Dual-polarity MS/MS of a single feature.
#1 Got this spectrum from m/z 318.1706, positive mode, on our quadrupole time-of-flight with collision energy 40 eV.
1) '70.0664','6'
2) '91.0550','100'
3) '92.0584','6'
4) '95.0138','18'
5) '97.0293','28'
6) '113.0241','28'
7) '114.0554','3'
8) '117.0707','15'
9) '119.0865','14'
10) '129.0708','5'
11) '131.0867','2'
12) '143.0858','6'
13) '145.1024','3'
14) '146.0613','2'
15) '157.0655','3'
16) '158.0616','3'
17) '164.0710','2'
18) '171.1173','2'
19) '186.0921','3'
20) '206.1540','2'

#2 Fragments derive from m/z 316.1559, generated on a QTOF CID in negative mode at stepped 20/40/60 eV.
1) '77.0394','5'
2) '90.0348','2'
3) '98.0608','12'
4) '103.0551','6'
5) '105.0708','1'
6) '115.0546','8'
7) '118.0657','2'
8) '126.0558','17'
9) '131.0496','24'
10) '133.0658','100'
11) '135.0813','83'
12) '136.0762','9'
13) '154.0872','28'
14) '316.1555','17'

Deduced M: 317.1633 from 318.1706 as [M+H]+; 317.1632 from 316.1559 as [M-H]-.
{"formula": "C18H23NO4", "fragments": "from the [M-H]- precursor, 154.0872 C8H12NO2-, 135.0813 C9H11O-, 133.0658 C9H9O-, 126.0558 C6H8NO2-, 98.0608 C5H8NO-", "name": "1-[3-(3-phenylpropoxy)pyrrolidine-1-carbonyl]cyclopropane-1-carboxylic acid", "smiles": "c1ccccc1CCCOC1CCN(C(=O)C2(C(=O)O)CC2)C1"}
